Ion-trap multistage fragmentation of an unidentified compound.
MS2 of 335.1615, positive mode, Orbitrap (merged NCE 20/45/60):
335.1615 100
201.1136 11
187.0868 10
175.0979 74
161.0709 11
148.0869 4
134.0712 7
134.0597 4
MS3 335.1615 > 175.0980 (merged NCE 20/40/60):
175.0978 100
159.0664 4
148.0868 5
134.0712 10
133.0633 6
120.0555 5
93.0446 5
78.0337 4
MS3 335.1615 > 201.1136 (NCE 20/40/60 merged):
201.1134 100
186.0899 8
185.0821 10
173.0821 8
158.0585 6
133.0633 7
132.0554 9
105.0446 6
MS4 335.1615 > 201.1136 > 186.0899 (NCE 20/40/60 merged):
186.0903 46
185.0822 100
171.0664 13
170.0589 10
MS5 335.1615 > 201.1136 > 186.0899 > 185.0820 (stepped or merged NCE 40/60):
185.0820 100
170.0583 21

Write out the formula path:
C18H19N6O+ -(C9H8N2O)-> C9H11N4+
C18H19N6O+ -(C7H6N2O)-> C11H13N4+ -(CH3)-> C10H10N4+ -(H)-> C10H9N4+
Q: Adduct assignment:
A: [M+H]+
Q: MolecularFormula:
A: C18H18N6O
Q: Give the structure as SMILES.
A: Cn1c(N2CCN(c3nc4ccccc4o3)CC2)nc2cccnc21
Q: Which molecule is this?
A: 2-(4-{3-methyl-3H-imidazo[4,5-b]pyridin-2-yl}piperazin-1-yl)-1,3-benzoxazole
